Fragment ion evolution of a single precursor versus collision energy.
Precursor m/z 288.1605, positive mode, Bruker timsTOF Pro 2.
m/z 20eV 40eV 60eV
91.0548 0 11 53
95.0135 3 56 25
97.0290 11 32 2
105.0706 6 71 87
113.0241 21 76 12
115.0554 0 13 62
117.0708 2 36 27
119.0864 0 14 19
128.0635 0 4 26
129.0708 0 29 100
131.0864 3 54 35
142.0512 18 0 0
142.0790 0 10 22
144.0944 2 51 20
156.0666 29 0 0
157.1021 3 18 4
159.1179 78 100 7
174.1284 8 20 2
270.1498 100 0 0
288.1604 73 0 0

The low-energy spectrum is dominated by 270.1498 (C17H20NO2+), the high-energy spectrum by 129.0708 (C10H9+).
{"adduct": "[M+H]+", "formula": "C17H21NO3", "smiles": "C(=O)(O)C1(C(=O)N2CC(c3ccccc3C)CC2C)CC1"}
